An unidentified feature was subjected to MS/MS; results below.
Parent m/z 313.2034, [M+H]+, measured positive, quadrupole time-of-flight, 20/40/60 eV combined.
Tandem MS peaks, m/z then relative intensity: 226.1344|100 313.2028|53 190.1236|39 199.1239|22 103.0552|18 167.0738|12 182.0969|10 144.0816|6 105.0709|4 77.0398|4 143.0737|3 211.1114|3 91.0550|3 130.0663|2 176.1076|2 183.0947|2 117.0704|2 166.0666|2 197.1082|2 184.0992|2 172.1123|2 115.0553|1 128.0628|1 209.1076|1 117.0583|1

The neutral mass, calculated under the [M+H]+ assumption, is 313.2034 - 1.0073 = 312.1961 Da.
Formula: C18H24N4O, +3.6 ppm, RDBE 9 (one of 18 candidates at 10 ppm).
Candidate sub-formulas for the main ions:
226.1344 C14H16N3+, loss of morpholine (C4H9NO)
190.1236 C12H16NO+, loss of C6H9N3
144.0816 C10H10N+, loss of C8H15N3O
143.0737 C10H9N+, loss of C8H16N3O
105.0709 C8H9+, loss of C10H16N4O
103.0552 C8H7+, loss of C10H18N4O
77.0398 C6H5+, loss of C12H20N4O; phenyl
Compound: CCc1cc(NCC(c2ccccc2)N2CCOCC2)ncn1; Formula: C18H24N4O
